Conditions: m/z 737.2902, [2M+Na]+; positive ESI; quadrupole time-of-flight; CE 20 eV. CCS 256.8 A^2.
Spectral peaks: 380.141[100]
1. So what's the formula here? C19H23N3O2S
